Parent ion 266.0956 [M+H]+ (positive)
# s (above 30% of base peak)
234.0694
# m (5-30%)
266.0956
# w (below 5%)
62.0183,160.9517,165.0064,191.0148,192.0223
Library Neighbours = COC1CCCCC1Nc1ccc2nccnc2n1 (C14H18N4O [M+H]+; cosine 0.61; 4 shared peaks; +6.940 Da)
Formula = C12H15N3O2S
Precursor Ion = C12H16N3O2S+
Class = Organoheterocyclic compounds > Benzimidazoles > 2-benzimidazolylcarbamic acid esters
Groups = methoxy, carbamate, thioether, benzene ring, imidazole
Smiles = CCCSc1ccc2nc(NC(=O)OC)[nH]c2c1
Name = albendazole
Instrument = Orbitrap ID-X
Collision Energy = 30% (normalized)
